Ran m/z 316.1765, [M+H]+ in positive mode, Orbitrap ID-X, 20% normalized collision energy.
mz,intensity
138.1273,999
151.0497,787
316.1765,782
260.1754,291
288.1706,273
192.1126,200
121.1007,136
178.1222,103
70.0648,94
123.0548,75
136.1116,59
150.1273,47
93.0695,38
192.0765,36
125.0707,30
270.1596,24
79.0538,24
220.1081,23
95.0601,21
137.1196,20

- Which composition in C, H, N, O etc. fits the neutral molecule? C16H21N5O2
- double_bond_equivalents: 9
- Structure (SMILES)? Cc1cn2nnc(C(=O)N3CCCC3C3CCCC3)c2c(=O)[nH]1
